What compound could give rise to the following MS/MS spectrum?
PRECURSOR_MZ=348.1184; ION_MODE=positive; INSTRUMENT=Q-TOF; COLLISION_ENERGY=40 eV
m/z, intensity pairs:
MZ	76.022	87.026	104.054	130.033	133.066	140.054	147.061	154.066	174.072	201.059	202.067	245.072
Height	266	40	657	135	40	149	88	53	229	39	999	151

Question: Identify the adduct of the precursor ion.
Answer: [M+H]+
Question: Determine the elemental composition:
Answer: C17H18FN3O2S
Question: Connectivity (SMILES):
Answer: N(Cc1cccnc1Oc1cccc(F)c1)C(=O)N1CCSCC1
